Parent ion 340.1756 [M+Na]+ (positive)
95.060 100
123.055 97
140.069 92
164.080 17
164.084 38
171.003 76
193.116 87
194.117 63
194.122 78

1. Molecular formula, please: C16H23N5O2
2. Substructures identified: amide; piperidine; pyrazole
3. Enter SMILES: Cc1nnc(C2CCCN(C(=O)c3ccnn3C(C)C)C2C)o1
4. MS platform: Bruker timsTOF Pro 2
5. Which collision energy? 40 eV
6. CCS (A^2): 182.8
